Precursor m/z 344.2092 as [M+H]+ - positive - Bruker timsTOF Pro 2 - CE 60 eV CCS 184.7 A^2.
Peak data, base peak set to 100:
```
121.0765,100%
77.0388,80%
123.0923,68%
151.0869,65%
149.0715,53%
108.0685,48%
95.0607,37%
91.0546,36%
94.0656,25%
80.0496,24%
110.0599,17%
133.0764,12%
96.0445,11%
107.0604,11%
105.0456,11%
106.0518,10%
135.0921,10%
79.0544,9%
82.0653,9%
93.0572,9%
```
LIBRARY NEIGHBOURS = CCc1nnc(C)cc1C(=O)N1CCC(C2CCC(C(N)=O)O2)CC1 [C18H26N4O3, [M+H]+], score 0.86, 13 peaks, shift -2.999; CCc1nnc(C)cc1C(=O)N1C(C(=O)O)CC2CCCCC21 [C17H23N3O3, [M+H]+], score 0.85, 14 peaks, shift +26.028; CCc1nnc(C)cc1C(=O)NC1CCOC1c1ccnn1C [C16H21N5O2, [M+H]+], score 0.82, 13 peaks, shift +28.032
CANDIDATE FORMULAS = C18H25N5O2 (+3.2 ppm), C18H33NOS2 (+4.6 ppm), C13H31FN3O4P (-4.9 ppm), C14H31ClFN3O3 (-5.5 ppm), C15H26F5N3 (-8.1 ppm); 27 CHNOPSFCl formulas within 10 ppm
FORMULA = C18H25N5O2
FRAGMENTS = 151.0869 C8H11N2O+; 149.0715 C8H9N2O+; 123.0923 C7H11N2+; 121.0765 C7H9N2+; 108.0685 C6H8N2+
SMILES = CCc1nnc(C)cc1C(=O)N1CC(COC)C(c2cnn(C)c2)C1
NAME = 3-ethyl-4-[(3S,4R)-3-(methoxymethyl)-4-(1-methyl-1H-pyrazol-4-yl)pyrrolidine-1-carbonyl]-6-methylpyridazine
